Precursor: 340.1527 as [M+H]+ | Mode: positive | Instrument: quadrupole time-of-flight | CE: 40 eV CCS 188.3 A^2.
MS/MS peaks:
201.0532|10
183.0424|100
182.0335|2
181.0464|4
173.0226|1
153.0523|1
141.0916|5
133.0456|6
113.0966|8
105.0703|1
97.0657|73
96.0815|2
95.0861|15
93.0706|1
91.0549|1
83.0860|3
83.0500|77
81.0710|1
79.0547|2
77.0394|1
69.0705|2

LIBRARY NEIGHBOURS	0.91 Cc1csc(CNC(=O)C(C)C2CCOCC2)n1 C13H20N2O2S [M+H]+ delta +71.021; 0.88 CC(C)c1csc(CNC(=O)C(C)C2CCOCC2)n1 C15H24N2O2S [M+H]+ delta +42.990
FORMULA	C18H20F3NO2
PRECURSOR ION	C18H21F3NO2+
FRAGMENTS	183.0424 C10H6F3+, 113.0966 C7H13O+, 97.0657 C6H9O+, 95.0861 C7H11+, 83.0500 C5H7O+
SMILES	CC(C(=O)NCC#Cc1ccc(C(F)(F)F)cc1)C1CCOCC1
